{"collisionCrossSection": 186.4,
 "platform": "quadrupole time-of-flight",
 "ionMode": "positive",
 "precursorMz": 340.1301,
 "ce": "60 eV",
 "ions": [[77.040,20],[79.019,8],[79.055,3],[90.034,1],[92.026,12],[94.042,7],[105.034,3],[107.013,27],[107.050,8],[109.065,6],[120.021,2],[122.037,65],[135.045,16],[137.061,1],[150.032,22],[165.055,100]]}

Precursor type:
[M+H]+
Proposed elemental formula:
C18H17N3O4
Best-matching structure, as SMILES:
COc1ccc(C(=O)Nc2cccc(-c3nnc(C)o3)c2)c(OC)c1
